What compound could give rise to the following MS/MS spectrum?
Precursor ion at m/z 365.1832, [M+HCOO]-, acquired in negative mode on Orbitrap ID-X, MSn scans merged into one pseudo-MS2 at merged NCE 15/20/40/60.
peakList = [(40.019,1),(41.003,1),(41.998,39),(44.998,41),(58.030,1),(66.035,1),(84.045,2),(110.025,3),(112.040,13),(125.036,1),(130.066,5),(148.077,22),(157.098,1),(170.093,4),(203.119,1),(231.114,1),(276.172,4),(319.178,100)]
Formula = C16H24N4O3
Smiles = CC(NC(=O)CNC(C)(C(N)=O)c1ccccc1)C(=O)N(C)C
